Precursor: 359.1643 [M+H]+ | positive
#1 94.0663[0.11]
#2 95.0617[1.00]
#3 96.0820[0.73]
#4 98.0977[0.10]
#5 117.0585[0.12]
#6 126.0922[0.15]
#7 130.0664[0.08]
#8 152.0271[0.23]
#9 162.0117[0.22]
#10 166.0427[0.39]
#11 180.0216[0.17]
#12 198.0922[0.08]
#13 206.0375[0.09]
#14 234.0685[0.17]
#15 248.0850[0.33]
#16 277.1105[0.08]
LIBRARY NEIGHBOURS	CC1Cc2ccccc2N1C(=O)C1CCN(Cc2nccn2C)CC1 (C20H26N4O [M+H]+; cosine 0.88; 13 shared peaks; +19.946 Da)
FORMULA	C19H23ClN4O
FRAGMENTS	248.0850 C14H15ClNO+, 166.0427 C9H9ClN+, 152.0271 C8H7ClN+, 96.0820 C6H10N+, 95.0617 C5H7N2+
SMILES	Cn1ccnc1CN1CCC(C(=O)N2CCc3cc(Cl)ccc32)CC1
NAME	5-chloro-1-{1-[(1-methyl-1H-imidazol-2-yl)methyl]piperidine-4-carbonyl}-2,3-dihydro-1H-indole
INSTRUMENT	Bruker timsTOF Pro 2
COLLISION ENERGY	60 eV
CCS	187.3
